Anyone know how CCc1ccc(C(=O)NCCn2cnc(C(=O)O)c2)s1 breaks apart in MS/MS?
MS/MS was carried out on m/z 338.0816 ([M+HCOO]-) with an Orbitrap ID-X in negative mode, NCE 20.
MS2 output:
  111.0195 | 100
  292.0756 | 35
  248.0852 | 8
